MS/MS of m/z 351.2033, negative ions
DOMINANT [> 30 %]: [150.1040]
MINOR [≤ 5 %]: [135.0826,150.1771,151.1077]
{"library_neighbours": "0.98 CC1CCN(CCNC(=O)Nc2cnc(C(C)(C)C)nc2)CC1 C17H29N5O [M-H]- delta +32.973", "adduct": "[M+HCOO]-", "candidate_formulas": "C16H26N4O2 (-1.6 ppm), C16H31FO2S (+7.2 ppm), C15H31ClN2O2 (-7.5 ppm); 12 CHNOPSFCl formulas within 10 ppm", "formula": "C16H26N4O2", "precursor_ion": "C17H27N4O4-", "fragments": "150.1040 C8H12N3-", "groups": "urea, pyrimidine", "smiles": "CC(NC(=O)Nc1cnc(C(C)(C)C)nc1)C1CCOCC1", "instrument": "Bruker timsTOF Pro 2", "collision_energy": "40 eV", "ccs": "195.6"}
